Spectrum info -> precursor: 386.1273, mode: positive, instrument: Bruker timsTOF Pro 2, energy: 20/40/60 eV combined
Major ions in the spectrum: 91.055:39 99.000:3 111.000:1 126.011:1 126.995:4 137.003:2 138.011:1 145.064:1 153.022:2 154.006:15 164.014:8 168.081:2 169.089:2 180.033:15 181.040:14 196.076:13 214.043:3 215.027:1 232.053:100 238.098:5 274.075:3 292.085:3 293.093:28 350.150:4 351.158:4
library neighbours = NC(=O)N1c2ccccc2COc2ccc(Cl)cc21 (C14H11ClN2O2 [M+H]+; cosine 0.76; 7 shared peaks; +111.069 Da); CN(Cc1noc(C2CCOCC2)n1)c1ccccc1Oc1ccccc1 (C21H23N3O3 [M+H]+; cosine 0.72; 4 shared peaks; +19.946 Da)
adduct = [M+H]+
formula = C20H20ClN3O3
smiles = Clc1ccc(Oc2ccccc2)c(NCc2noc(C3CCOCC3)n2)c1
name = 5-chloro-N-{[5-(oxan-4-yl)-1,2,4-oxadiazol-3-yl]methyl}-2-phenoxyaniline
